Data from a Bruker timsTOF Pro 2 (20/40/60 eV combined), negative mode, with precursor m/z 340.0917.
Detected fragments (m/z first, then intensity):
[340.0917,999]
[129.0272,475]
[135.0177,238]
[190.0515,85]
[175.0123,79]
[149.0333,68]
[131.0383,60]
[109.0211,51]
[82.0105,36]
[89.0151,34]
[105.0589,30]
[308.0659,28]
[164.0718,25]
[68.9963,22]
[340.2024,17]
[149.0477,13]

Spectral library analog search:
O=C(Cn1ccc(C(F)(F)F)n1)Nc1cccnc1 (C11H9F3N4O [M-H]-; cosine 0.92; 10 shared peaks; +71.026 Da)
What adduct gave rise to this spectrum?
[M-H]-
Formula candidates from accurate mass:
C15H14F3N3O3 (+0.7 ppm), C10H18ClF2N7S (-3.3 ppm), C15H20ClN3O2S (+7.3 ppm), C10H20F5N3S2 (-8.5 ppm); 82 CHNOPSFCl formulas within 10 ppm
Formula:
C15H14F3N3O3
From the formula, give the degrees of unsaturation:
9
List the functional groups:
ester; amide; methoxy; benzene ring; pyrazole; trifluoromethyl
Structure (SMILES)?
COC(=O)c1ccc(C)c(NC(=O)Cn2ccc(C(F)(F)F)n2)c1
